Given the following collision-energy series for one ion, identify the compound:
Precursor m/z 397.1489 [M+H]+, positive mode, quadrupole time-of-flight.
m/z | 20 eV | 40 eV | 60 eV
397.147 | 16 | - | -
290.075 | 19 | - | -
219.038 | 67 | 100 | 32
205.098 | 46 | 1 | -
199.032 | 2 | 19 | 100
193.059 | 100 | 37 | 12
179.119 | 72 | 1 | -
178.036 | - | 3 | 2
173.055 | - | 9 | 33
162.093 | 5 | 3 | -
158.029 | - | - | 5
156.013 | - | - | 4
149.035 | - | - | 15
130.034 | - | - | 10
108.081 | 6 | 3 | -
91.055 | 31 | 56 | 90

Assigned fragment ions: 290.075 C11H11F3N3O3+, 219.038 C8H6F3N2O2+, 193.059 C7H8F3N2O+, 149.035 C7H5N2O2+. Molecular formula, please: C18H19F3N4O3. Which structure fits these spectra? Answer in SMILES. COc1cc(C(F)(F)F)ncc1NC(=O)NCCC(=O)NCc1ccccc1. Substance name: N-benzyl-3-({[4-methoxy-6-(trifluoromethyl)pyridin-3-yl]carbamoyl}amino)propanamide.
